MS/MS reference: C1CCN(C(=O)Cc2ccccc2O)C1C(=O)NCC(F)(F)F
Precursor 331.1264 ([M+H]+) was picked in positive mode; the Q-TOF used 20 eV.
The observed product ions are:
70.0652:63 107.0498:14 197.0902:90 204.1025:100 232.0972:36 313.1154:3 331.1279:10
CCS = 170.5
